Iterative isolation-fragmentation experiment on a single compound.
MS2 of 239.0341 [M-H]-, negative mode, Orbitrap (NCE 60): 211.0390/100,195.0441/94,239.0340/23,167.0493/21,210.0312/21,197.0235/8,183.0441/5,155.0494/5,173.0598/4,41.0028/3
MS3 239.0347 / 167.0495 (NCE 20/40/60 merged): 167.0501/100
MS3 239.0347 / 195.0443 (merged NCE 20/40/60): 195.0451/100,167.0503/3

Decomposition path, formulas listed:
C14H7O4-, minus C2O3 gives C12H7O-
C14H7O4-, minus CO2 gives C13H7O2-
FORMULA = C14H8O4
CLASS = Benzenoids / Anthracenes
SMILES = C1(=O)c2ccccc2C(=O)c2c(O)cc(O)cc21
NAME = Xanthopurpurin
REPORTED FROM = Rubia tinctorum, Rubia yunnanensis, Rubia wallichiana and 7 more
